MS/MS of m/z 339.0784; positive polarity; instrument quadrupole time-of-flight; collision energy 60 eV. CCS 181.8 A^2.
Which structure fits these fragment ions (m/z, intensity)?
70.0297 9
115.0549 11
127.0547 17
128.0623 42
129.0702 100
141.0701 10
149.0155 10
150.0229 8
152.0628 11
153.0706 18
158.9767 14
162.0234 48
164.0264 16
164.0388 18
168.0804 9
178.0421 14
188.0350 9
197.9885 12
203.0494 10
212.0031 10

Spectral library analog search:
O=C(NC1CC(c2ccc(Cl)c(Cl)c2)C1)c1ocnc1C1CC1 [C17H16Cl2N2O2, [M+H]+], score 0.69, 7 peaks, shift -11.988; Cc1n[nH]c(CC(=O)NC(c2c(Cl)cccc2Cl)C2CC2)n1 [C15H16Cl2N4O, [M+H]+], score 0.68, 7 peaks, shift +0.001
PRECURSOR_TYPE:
[M+H]+
What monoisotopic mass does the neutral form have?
338.0701
Elemental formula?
C15H16Cl2N4O
Peak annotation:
164.0388 C10H9Cl+; 162.0234 C10H7Cl+; 129.0702 C10H9+; 128.0623 C10H8+; 127.0547 C10H7+
Substructures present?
amide, benzene ring, aryl chloride
Structure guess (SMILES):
CCn1nncc1C(=O)N1CCc2cc(Cl)c(Cl)cc2C1C
